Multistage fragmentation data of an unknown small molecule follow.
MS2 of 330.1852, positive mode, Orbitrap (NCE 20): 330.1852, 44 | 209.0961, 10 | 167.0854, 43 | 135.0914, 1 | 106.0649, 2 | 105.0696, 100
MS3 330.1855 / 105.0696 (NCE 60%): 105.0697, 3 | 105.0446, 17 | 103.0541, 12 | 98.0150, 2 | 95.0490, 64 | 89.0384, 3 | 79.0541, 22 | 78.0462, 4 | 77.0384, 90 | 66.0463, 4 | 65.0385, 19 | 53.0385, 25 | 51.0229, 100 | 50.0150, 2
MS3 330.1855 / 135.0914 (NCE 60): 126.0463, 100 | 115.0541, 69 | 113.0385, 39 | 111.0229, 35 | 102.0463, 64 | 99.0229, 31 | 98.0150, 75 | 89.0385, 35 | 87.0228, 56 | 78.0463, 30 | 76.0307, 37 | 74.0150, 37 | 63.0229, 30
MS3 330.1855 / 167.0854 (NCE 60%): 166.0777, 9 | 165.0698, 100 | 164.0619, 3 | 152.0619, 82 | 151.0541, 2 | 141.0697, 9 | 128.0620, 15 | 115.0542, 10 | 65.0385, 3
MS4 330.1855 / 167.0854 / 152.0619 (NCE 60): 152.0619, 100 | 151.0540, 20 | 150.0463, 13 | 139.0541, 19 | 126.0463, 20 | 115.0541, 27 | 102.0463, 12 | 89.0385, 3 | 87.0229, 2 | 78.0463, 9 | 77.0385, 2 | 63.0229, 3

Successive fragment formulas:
C23H24NO+, minus C15H15NO gives C8H9+
C23H24NO+, minus C10H13NO gives C13H11+, minus CH3 gives C12H8+
Q: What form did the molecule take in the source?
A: [M+H]+
Q: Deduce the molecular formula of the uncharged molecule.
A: C23H23NO
Q: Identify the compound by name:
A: N-[(4-methylphenyl)methyl]-3,3-diphenylpropanamide
Q: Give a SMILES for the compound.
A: Cc1ccc(CNC(=O)CC(c2ccccc2)c2ccccc2)cc1
